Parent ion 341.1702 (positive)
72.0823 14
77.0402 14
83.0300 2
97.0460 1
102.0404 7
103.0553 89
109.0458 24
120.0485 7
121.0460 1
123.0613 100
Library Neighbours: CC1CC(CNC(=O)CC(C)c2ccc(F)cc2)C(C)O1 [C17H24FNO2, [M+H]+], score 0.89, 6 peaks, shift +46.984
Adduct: [M+H]+
Formula: C17H25FN2O2S
Precursor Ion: C17H26FN2O2S+
Smiles: CC(C)(CNC(=O)CCc1cccc(F)c1)N1CCS(=O)CC1
Instrument: Bruker timsTOF Pro 2
Collision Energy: 60 eV
Ccs: 173.3
